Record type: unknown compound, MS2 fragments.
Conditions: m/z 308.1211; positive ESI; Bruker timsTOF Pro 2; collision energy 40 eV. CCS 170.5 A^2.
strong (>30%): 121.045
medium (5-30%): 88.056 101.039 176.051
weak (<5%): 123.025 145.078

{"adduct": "[M+H]+", "formula": "C15H15F2N3O2", "smiles": "NC(=O)C1CC(F)CN1Cc1ncc(-c2cccc(F)c2)o1"}
